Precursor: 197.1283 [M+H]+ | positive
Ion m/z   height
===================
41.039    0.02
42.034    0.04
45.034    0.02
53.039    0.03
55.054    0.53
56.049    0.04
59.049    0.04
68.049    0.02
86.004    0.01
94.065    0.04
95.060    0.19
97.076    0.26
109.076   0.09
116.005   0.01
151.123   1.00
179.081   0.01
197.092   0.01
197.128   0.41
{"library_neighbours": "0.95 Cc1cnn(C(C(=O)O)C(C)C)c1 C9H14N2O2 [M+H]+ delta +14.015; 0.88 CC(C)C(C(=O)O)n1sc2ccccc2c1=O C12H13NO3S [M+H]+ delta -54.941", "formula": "C10H16N2O2", "fragments": "151.123 C9H15N2+, 109.076 C6H9N2+, 97.076 C5H9N2+, 95.060 C5H7N2+, 55.054 C4H7+", "groups": "carboxylic acid; pyrazole", "smiles": "Cc1cc(C)n(C(C(=O)O)C(C)C)n1", "instrument": "Orbitrap ID-X, MSn scans merged into one pseudo-MS2", "collision_energy": "stepped or merged NCE 20/30/40/60"}
